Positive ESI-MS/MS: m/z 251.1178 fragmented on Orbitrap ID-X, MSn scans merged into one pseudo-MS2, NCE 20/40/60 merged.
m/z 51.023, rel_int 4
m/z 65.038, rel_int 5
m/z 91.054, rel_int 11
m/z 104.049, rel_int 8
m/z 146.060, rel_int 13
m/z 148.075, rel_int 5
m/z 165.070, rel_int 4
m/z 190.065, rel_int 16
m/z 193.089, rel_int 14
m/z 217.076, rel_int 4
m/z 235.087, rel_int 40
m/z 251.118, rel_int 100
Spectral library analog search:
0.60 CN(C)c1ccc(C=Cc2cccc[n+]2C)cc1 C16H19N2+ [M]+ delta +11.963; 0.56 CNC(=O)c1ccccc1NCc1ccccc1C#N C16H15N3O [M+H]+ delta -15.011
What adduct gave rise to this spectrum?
[M+H]+
Molecular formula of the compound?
C16H14N2O
Formula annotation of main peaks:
235.087 C15H11N2O+; 217.076 C15H9N2+; 91.054 C7H7+
Identify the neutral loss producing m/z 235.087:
CH4
Index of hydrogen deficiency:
11
Ontology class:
Diazanaphthalenes
Assign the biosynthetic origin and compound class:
Alkaloids; Anthranilic acid alkaloids
SMILES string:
Cn1c(Cc2ccccc2)nc(=O)c2ccccc21
Substance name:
Arborine
Documented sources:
Glycosmis pentaphylla, Glycosmis angustifolia
